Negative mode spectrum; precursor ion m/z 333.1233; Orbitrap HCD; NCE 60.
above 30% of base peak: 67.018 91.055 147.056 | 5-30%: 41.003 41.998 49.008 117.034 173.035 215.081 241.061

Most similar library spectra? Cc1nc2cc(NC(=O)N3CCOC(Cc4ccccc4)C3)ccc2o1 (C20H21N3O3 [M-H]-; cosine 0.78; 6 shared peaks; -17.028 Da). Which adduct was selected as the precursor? [M-H]-. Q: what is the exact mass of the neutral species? 334.1317. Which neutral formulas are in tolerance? C16H22F3O2P (-1.1 ppm), C12H22N4O5S (-1.5 ppm), C20H18N2O3 (-3.5 ppm); 31 CHNOPSFCl formulas within 5 ppm. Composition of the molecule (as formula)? C20H18N2O3. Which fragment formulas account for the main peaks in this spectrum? 147.056 C8H7N2O-; 91.055 C7H7-; 67.018 C4H3O-. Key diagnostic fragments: 41.998 = cyanate. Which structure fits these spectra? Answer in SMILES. Cc1ccc(NC(=O)c2ccco2)cc1NC(=O)Cc1ccccc1.
